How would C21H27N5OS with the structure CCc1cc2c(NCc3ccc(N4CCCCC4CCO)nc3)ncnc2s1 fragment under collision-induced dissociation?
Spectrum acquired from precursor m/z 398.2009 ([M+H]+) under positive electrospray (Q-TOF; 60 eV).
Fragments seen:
mass/charge Relative Annotation
80.050 11 C5H6N+
92.050 22 C6H6N+
95.086 19 C7H11+
107.061 100 C6H7N2+
109.076 14 C6H9N2+
119.061 45 C7H7N2+
120.070 32 C7H8N2+
121.076 18 C7H9N2+
133.077 13 C8H9N2+
145.077 18 C9H9N2+
146.085 30 C9H10N2+
160.100 31 C10H12N2+
173.108 16 C11H13N2+
174.116 100 C11H14N2+
180.060 24 C8H10N3S+
219.150 59 C13H19N2O+
CCS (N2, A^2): 205.3
